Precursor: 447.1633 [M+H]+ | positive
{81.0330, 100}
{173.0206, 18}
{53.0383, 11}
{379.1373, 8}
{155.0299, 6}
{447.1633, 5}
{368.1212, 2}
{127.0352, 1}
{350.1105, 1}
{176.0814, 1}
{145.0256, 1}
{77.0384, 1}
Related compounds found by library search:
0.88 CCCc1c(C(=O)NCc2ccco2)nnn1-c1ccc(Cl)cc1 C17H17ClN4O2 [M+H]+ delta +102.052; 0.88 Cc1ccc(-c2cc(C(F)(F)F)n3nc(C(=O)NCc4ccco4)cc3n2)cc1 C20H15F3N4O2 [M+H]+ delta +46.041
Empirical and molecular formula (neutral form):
C22H21F3N4O3
Canonical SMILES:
O=C(NCc1ccco1)c1cc(C2CCN(C(=O)c3cccc(C(F)(F)F)c3)CC2)[nH]n1
MS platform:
Orbitrap ID-X, MSn scans merged into one pseudo-MS2
Collision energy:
NCE 15/20/40/60 merged
